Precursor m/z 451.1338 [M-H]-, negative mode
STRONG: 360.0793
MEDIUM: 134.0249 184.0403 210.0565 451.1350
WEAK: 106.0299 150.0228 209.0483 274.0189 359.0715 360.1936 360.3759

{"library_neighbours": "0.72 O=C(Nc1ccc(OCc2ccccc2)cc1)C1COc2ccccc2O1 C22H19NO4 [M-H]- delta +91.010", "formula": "C24H24N2O5S", "fragments": "360.0793 C17H16N2O5S-, 210.0565 C13H8NO2-, 134.0249 C7H4NO2-", "smiles": "O=C(Nc1ccc(OCc2ccccc2)cc1)c1cccc(S(=O)(=O)N2CCOCC2)c1", "instrument": "Bruker timsTOF Pro 2", "collision_energy": "stepped 20/40/60 eV", "ccs": "222.1"}
